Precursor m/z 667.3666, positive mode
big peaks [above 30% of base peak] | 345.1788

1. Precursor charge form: [2M+Na]+
2. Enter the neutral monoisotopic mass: 322.1893
3. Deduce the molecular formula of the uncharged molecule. C17H26N2O4
4. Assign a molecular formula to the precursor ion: C34H52N4NaO8+
5. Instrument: Bruker timsTOF Pro 2
6. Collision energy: stepped 20/40/60 eV
7. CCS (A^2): 250.8
